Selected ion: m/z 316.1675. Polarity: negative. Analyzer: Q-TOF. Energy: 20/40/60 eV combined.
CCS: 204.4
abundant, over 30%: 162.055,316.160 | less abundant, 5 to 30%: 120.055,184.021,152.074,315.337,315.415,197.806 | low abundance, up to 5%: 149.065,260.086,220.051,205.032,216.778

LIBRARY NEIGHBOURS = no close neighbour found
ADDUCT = [M-H]-
FORMULA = C17H23N3O3
FRAGMENTS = 152.074 C8H10NO2-
GROUPS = phenol; urea; benzene ring
NAME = 3-[(4-tert-butyl-1,3-oxazol-2-yl)methyl]-1-[(1S)-1-(3-hydroxyphenyl)ethyl]urea
SMILES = c1ccc(O)cc1C(C)NC(=O)NCc1nc(C(C)(C)C)co1
